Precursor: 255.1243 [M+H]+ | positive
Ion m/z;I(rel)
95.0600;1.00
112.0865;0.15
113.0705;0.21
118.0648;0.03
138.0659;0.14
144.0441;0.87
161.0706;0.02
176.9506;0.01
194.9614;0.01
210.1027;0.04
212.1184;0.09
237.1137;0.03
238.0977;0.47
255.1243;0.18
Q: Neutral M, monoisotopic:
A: 254.1168
Q: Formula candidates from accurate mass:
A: C6H16ClFN8 (-0.1 ppm), C14H14N4O (+1.0 ppm), C11H23FOS2 (-1.6 ppm), C14H22S2 (+2.9 ppm); 6 CHNOPSFCl formulas within 5 ppm
Q: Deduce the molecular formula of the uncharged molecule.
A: C14H14N4O
Q: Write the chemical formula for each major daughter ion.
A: 238.0977 C14H12N3O+, 144.0441 C9H6NO+, 138.0659 C6H8N3O+, 112.0865 C5H10N3+, 95.0600 C5H7N2+
Q: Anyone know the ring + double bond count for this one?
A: 10
Q: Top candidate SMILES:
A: Cc1cc(CNC(=O)c2cc3ccccc3[nH]2)n[nH]1
Q: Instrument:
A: Orbitrap ID-X
Q: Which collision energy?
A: 20% (normalized)
